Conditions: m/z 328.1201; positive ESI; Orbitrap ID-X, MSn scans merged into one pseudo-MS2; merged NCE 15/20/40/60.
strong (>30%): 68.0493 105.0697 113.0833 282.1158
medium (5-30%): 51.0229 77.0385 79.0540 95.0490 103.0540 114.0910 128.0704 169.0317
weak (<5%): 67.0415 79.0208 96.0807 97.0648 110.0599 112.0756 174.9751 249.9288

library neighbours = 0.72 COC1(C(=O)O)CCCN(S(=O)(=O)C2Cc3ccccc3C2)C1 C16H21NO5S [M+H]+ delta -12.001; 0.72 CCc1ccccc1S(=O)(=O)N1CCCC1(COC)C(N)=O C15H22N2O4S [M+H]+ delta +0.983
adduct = [M+H]+
formula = C15H21NO5S
fragments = 282.1158 C14H20NO3S+, 105.0697 C8H9+, 68.0493 C4H6N+
neutral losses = CH2O2 (formic acid (or H2O + CO)) to 282.1158
diagnostic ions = 77.0385 = phenyl
groups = carboxylic acid; sulfonamide; benzene ring
smiles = N(C(CC1CCOC1)C(=O)O)S(=O)(=O)c1ccccc1CC
